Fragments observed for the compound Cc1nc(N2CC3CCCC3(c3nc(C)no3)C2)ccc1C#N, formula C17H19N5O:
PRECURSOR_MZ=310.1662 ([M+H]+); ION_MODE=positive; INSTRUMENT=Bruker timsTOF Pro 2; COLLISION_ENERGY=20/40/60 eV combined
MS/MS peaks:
**intense [> 30 %]** 310.1668
**moderate [5–30 %]** 77.0389, 79.0545, 81.0703, 91.0550, 93.0705, 117.0456, 134.0722, 146.0723, 226.1344
CCS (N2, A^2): 176.5
